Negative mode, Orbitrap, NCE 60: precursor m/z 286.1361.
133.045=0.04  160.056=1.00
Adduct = [M-H]-
Formula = C16H18FN3O
Fragments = 160.056 C10H7FN-
Smiles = NC(CNC(=O)c1c[nH]cc1-c1ccc(F)cc1)C1CC1
